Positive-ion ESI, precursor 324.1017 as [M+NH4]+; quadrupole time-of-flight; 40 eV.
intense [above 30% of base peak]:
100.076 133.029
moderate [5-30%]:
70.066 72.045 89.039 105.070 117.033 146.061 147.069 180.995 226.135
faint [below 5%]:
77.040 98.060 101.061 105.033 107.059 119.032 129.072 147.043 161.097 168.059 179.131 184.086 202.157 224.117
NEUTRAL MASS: 306.0674
FORMULA: C14H14N2O4S
FRAGMENTS: 180.995 C8H5O3S+; 117.033 C8H5O+; 100.076 C5H10NO+; 89.039 C7H5+; 70.066 C4H8N+
DIAGNOSTIC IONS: 77.040 = phenyl
SMILES: CN(C1(C#N)CCOC1)S(=O)(=O)c1cc2ccccc2o1
